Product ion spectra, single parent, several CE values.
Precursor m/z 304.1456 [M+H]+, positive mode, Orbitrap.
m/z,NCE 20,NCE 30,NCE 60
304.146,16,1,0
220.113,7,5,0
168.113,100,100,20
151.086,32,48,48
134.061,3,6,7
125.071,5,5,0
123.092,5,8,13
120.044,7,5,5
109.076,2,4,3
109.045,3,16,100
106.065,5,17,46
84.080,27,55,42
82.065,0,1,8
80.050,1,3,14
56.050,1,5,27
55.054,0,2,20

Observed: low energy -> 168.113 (C8H14N3O+) base peak; high energy -> 109.045 (C7H6F+) base peak.
1. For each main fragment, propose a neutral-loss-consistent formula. 168.113 C8H14N3O+; 151.086 C8H11N2O+; 123.092 C7H11N2+; 109.045 C7H6F+; 106.065 C7H8N+; 84.080 C5H10N+; 80.050 C5H6N+; 56.050 C3H6N+
2. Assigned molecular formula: C16H18FN3O2
3. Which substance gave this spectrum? 1-[4-(5-AMINO-1,2-OXAZOL-3-YL)PIPERIDIN-1-YL]-2-(3-FLUOROPHENYL)ETHAN-1-ONE
4. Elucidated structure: c1(C2CCN(C(=O)Cc3cccc(F)c3)CC2)cc(N)on1
